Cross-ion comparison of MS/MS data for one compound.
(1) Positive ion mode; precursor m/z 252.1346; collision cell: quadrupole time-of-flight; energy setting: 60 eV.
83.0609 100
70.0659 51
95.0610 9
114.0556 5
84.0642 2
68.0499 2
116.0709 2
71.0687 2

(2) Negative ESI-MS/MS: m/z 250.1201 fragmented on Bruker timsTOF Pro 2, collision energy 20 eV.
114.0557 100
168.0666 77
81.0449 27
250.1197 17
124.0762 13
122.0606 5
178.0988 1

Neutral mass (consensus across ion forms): 251.1273 from 252.1346 as [M+H]+, 251.1274 from 250.1201 as [M-H]-
Which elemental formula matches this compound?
C12H17N3O3
Fragmentation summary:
from the [M-H]- precursor, 168.0666 C8H10NO3-; 124.0762 C7H10NO-; 122.0606 C7H8NO-; 114.0557 C5H8NO2-; 81.0449 C4H5N2-
Write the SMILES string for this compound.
Cc1cnn(CCC(=O)N2CCCC2C(=O)O)c1
What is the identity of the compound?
1-[3-(4-methyl-1H-pyrazol-1-yl)propanoyl]pyrrolidine-2-carboxylic acid
